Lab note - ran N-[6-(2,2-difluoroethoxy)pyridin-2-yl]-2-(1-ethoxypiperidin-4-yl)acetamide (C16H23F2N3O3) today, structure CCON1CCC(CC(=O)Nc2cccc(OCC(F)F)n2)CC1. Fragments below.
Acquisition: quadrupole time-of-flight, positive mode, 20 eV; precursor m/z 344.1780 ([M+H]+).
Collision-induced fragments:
82.0658 33 C5H8N+
107.0735 7 C7H9N+
108.0814 9
124.0763 6
170.1181 85 C9H16NO2+
175.0682 17 C7H9F2N2O+
201.0838 8 C9H11F2N2O+
217.0788 13 C9H11F2N2O2+
255.0947 7 C12H13F2N2O2+
281.1335 9
298.1369 28 C14H18F2N3O2+
344.1791 100 C16H24F2N3O3+
